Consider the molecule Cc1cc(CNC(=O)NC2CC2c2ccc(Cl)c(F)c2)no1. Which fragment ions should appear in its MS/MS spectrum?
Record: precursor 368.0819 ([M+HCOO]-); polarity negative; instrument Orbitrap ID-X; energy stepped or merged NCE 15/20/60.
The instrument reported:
mz 44.998 h 100
mz 82.029 h 15 assignment C4H4NO-
mz 184.033 h 3 assignment C9H8ClFN-
mz 322.076 h 13 assignment C15H14ClFN3O2-
mz 368.082 h 2
